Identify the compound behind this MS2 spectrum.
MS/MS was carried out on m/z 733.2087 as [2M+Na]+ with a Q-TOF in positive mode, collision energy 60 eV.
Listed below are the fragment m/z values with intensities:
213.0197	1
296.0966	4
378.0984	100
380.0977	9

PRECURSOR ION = C32H42N2NaO12S2+
FORMULA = C16H21NO6S
GROUPS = ester; methoxy; sulfonamide; benzene ring; piperidine
SMILES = c1(S(=O)(=O)N2CCCCC2C(=O)OC)ccc2c(c1)OCCCO2
